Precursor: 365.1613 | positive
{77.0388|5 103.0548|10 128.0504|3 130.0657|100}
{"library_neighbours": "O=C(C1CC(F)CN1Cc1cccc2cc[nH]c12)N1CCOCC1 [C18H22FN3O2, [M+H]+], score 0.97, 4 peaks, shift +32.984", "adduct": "[M+H]+", "formula": "C20H20N4O3", "fragments": "130.0657 C9H8N+, 77.0388 C6H5+", "diagnostic_ions": "77.0388 = phenyl", "smiles": "CCN(Cc1ccc2[nH]ccc2c1)C(=O)Nc1ccc2c(c1)NC(=O)CO2", "instrument": "Bruker timsTOF Pro 2", "collision_energy": "60 eV", "ccs": "190.0"}
